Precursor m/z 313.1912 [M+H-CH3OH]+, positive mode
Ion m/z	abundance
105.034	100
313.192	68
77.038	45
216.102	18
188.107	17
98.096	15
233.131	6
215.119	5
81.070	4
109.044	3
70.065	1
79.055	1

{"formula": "C20H28N2O3", "groups": "amide, methoxy, benzene ring, piperidine", "smiles": "COC1(C(C)NC(=O)C2CCN(C(=O)c3ccccc3)CC2)CCC1", "instrument": "Bruker timsTOF Pro 2", "collision_energy": "20/40/60 eV combined", "ccs": "172.4"}
